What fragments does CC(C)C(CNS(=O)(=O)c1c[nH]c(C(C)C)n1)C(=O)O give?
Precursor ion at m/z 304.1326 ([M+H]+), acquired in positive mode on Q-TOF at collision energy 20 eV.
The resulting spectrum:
69.070 / 13; 97.065 / 100; 173.039 / 6; 191.049 / 12; 202.065 / 44; 204.062 / 2; 286.122 / 78; 288.119 / 6; 304.133 / 35
CCS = 168.6
